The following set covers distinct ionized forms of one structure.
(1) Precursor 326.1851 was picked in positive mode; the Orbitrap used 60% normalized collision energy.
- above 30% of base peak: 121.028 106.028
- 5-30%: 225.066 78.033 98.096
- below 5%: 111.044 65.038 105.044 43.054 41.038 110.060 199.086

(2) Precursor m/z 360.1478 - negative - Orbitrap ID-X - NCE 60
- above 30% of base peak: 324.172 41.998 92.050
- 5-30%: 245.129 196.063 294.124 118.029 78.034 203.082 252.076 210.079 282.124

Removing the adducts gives 325.1778 from 326.1851 as [M+H]+, 325.1784 from 360.1478 as [M+Cl]-.
formula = C19H23N3O2
fragments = from the [M+Cl]- precursor, 324.172 C19H22N3O2-; 294.124 C17H16N3O2-; 245.129 C14H17N2O2-; 92.050 C6H6N-; 41.998 CNO-
smiles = CCCN(CCC)C(=O)c1ccc(NC(=O)c2ccncc2)cc1
name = N-{4-[(dipropylamino)carbonyl]phenyl}isonicotinamide
